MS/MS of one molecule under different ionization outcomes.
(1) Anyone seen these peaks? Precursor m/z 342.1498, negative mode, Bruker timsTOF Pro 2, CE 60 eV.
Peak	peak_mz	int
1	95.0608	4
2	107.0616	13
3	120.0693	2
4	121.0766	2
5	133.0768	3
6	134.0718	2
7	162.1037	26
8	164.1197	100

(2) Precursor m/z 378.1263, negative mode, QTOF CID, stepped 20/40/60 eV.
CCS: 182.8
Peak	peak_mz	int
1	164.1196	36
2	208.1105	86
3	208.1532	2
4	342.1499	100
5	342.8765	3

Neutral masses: 343.1571 from 342.1498 as [M-H]-, 343.1569 from 378.1263 as [M+Cl]-.
Top-ranked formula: C15H25N3O4S
Which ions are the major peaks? from the [M-H]- precursor, 164.1197 C9H14N3-, 162.1037 C9H12N3-, 133.0768 C8H9N2-, 107.0616 C6H7N2-, 95.0608 C5H7N2-
Compound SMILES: Cc1nc(C2CCCN(S(=O)(=O)CCC(C)C)C2)[nH]c1C(=O)O
Any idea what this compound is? 4-methyl-2-[1-(3-methylbutanesulfonyl)piperidin-3-yl]-1H-imidazole-5-carboxylic acid
